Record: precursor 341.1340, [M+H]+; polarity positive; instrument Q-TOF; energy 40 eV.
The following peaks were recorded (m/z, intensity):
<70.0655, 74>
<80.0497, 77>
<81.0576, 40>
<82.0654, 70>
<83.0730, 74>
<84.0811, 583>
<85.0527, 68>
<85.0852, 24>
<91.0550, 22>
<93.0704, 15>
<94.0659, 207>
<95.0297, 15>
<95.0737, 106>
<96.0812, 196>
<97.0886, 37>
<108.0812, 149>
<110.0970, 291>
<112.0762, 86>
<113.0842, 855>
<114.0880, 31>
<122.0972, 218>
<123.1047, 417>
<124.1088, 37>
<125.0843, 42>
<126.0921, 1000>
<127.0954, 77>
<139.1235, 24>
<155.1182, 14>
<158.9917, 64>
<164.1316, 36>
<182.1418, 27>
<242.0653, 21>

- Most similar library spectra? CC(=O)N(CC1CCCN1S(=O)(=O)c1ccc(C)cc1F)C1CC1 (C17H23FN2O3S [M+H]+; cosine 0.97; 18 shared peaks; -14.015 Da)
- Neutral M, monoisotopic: 340.1257
- Candidate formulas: C15H20N2O7 (-1.0 ppm), C11H25ClN6S2 (-1.0 ppm), C16H21FN2O3S (+3.0 ppm), C13H26Cl2N4S (+3.5 ppm); 68 CHNOPSFCl formulas within 10 ppm
- What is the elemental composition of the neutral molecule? C16H21FN2O3S
- Deduce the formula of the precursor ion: C16H22FN2O3S+
- For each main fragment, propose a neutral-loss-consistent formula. 126.0921 C7H12NO+; 113.0842 C6H11NO+; 84.0811 C5H10N+
- Which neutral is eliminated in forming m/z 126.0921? C9H10FNO2S
- Moieties: amide, sulfonamide, benzene ring, pyrrolidine, aryl fluoride
- Connectivity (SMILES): CC(=O)N(CC1CCCN1S(=O)(=O)c1ccccc1F)C1CC1
